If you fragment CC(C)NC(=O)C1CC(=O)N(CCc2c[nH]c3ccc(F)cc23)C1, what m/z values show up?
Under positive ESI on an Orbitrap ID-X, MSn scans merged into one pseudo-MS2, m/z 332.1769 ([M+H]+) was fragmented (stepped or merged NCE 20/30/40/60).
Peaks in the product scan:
1) 63.023:3
2) 65.039:3
3) 75.023:2
4) 89.039:4
5) 109.045:10 C7H6F+
6) 115.054:23 C9H7+
7) 133.045:7 C9H6F+
8) 135.048:8 C8H6FN+
9) 135.060:9
10) 142.065:5 C10H8N+
11) 146.040:3 C9H5FN+
12) 161.063:13 C10H8FN+
13) 162.071:100 C10H9FN+
14) 171.113:3 C8H15N2O2+
15) 332.179:7
